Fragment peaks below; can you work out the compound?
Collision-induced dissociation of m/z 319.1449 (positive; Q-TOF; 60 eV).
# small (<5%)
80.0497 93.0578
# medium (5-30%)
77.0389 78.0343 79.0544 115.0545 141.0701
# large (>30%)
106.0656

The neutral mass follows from [M+H]+ as 319.1449 - 1.0073 = 318.1376 Da.
Accurate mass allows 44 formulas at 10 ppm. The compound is C20H18N2O2 (+2.5 ppm, 13 rings plus double bonds).
Fragment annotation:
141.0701 C11H9+, loss of C9H10N2O2
106.0656 C7H8N+, loss of C13H11NO2
93.0578 C6H7N+, loss of C14H12NO2
79.0544 C6H7+, loss of C14H12N2O2
78.0343 C5H4N+, loss of C15H15NO2
77.0389 C6H5+, loss of C14H14N2O2; phenyl
Our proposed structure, O=C(NCCc1cccnc1)c1ccc(Oc2ccccc2)cc1, matches the formula C20H18N2O2.
